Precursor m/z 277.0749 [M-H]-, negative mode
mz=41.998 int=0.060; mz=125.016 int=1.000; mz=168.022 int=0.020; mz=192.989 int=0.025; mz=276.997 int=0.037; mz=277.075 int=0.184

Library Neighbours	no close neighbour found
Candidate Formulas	C14H15ClN2O2 (-0.1 ppm), C11H18O6S (-0.8 ppm), C7H15ClN8S (-2.6 ppm), C10H16FN2O4P (-3.6 ppm); 18 CHNOPSFCl formulas within 5 ppm
Formula	C14H15ClN2O2
Fragments	125.016 C7H6Cl-; 41.998 CNO-
Groups	amide, benzene ring, aryl chloride
Smiles	Cc1noc(C)c1CNC(=O)Cc1cccc(Cl)c1
Instrument	Orbitrap ID-X
Collision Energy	NCE 15
